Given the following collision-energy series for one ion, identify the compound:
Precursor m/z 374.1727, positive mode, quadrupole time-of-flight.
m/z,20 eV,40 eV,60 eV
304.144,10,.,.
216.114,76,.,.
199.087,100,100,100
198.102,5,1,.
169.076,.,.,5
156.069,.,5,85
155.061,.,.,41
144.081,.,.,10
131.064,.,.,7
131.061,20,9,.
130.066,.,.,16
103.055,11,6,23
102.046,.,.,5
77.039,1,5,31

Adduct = [M+H]+
Fragments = 304.144 C19H18N3O+, 216.114 C12H14N3O+, 199.087 C12H11N2O+, 156.069 C10H8N2+, 155.061 C10H7N2+, 77.039 C6H5+
Formula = C20H19N7O
Smiles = Cc1ccc(-n2nc(C(=O)NC(c3ccccc3)c3nnn[nH]3)cc2C)cc1
